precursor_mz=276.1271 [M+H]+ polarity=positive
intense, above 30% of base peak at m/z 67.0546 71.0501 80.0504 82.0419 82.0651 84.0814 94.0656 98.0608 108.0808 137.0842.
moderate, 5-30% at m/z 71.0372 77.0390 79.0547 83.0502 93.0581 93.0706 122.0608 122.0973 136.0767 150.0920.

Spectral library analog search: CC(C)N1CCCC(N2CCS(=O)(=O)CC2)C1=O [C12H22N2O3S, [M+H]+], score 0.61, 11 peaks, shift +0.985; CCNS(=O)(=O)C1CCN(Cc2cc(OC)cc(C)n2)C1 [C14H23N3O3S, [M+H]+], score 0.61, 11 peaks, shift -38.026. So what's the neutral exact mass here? 275.1191. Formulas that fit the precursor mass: C10H15F2N5O2 (+1.6 ppm), C12H21NO4S (+2.5 ppm), C8H20F2N3O3P (-4.4 ppm), C13H22FNS2 (+7.5 ppm); 16 CHNOPSFCl formulas within 10 ppm. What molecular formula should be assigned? C12H21NO4S. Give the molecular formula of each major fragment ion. 137.0842 C8H11NO+; 108.0808 C7H10N+; 71.0501 C4H7O+. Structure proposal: COC1CCCC1NC(=O)C1(S(C)(=O)=O)CCC1. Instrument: Bruker timsTOF Pro 2. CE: 60 eV. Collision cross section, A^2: 158.9.
